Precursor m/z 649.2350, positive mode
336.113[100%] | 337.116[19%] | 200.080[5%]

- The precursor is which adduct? [2M+Na]+
- From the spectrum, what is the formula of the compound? C17H16FN3O2
- Structural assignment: O(CCCC#N)c1cccnc1NC(=O)Cc1cccc(F)c1
- Which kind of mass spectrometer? Bruker timsTOF Pro 2
- Collision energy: 40 eV
- CCS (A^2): 247.7
